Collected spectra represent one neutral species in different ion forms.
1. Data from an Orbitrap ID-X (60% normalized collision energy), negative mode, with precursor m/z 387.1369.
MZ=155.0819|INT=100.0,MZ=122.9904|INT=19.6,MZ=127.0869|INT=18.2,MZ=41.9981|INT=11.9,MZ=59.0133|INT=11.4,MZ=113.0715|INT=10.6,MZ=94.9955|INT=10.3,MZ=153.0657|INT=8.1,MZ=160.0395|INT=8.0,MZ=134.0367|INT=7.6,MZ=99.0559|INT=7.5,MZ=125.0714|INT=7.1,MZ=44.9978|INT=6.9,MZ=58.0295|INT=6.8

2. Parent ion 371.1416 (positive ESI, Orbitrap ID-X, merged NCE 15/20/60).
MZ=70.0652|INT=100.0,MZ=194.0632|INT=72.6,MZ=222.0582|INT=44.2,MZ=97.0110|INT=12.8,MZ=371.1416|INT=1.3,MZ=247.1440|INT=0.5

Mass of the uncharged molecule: 388.1442 from 387.1369 as [M-H]-, 388.1449 from 371.1416 as [M+H-H2O]+.
Empirical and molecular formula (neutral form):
C20H24N2O4S
Product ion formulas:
from the [M-H]- precursor, 155.0819 C7H11N2O2-; 127.0869 C6H11N2O-; 122.9904 C6H3OS-; 113.0715 C5H9N2O-; 41.9981 CNO-
Which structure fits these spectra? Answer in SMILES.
COc1ccc(C(O)CNC(=O)C2CCCN2C(=O)Cc2cccs2)cc1
